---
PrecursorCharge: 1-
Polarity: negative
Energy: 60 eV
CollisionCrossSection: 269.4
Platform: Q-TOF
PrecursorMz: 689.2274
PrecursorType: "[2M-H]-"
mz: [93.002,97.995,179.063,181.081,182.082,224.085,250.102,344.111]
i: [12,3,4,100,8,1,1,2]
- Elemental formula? C14H23N3O3S2
- Putative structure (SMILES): O=S(=O)(CC)CCNC(=O)Nc1ncc(C2CCCCC2)s1
